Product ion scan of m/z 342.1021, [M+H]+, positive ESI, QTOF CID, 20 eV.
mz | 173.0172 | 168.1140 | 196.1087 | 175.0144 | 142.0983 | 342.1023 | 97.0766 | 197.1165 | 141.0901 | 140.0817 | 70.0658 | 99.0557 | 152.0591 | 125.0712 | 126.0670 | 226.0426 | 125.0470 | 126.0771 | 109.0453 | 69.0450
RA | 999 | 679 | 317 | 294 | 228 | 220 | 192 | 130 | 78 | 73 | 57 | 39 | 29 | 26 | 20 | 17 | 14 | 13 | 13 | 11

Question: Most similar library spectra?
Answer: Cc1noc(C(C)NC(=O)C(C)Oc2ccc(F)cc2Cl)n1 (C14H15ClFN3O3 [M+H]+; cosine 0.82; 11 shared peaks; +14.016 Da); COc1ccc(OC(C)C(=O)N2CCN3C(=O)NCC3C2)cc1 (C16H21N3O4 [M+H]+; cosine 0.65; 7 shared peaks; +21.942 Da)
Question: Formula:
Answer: C15H17ClFN3O3
Question: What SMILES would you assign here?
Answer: CCc1noc(CN(C)C(=O)C(C)Oc2ccc(F)cc2Cl)n1
